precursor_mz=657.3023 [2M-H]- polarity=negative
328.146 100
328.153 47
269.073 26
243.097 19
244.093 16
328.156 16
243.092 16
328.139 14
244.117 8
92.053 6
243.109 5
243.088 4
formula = C18H20FN3O2
precursor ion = C36H39F2N6O4-
fragments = 269.073 C15H10FN2O2-
name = 3-fluoro-N-[3-({[(propan-2-yl)carbamoyl]amino}methyl)phenyl]benzamide
smiles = Fc1cccc(C(=O)Nc2cccc(CNC(=O)NC(C)C)c2)c1
instrument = Bruker timsTOF Pro 2
collision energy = stepped 20/40/60 eV
ccs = 248.6
